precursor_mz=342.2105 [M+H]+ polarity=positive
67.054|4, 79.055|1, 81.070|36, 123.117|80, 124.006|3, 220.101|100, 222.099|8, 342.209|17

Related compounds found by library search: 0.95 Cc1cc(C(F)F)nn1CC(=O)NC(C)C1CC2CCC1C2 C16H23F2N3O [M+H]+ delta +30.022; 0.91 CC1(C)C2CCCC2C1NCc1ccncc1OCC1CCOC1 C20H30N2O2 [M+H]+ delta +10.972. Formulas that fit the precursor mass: C18H31NO3S (+2.2 ppm), C14H31NO8 (-5.1 ppm), C17H34Cl2FN (-5.9 ppm), C13H29F2N5OS (-8.4 ppm), C18H28FNO4 (+8.8 ppm); 25 CHNOPSFCl formulas within 10 ppm. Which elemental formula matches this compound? C18H31NO3S. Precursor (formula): C18H32NO3S+. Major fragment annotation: 220.101 C9H18NO3S+; 123.117 C9H15+; 81.070 C6H9+. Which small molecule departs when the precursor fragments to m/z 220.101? C9H14. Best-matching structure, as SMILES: CC(NC(=O)CS(=O)(=O)CC1CCCCC1)C1CC2CCC1C2. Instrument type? Bruker timsTOF Pro 2. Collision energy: 20 eV. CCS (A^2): 189.9.
